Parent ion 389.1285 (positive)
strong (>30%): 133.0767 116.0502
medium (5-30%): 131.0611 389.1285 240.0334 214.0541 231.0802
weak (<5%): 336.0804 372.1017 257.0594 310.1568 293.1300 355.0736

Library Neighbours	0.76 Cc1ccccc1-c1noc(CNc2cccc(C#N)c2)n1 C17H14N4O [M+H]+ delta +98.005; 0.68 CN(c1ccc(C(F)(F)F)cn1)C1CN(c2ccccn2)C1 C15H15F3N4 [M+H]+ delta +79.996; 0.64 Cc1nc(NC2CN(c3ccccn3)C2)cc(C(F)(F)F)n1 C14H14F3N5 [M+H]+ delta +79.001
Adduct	[M+H]+
Formula	C18H20N4O4S
Fragments	133.0767 C8H9N2+, 131.0611 C8H7N2+, 116.0502 C8H6N+
Smiles	COc1ccc(CCNC(=O)NCc2ccc(C#N)cc2)cc1S(N)(=O)=O
Instrument	Bruker timsTOF Pro 2
Collision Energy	20 eV
Ccs	184.6
